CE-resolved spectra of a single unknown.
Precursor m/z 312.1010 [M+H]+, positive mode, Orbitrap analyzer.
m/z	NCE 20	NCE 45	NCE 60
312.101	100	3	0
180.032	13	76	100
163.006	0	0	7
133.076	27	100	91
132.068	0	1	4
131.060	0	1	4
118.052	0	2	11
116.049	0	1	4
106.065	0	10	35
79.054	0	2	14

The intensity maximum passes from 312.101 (C16H15ClN5+) at low energy to 180.032 (C8H7ClN3+) at high energy.
Fragments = 180.032 C8H7ClN3+, 133.076 C8H9N2+, 118.052 C7H6N2+, 106.065 C7H8N+
Formula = C16H14ClN5
Smiles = Clc1ccc2ncnc(N3C4CCC3c3cn[nH]c3C4)c2c1
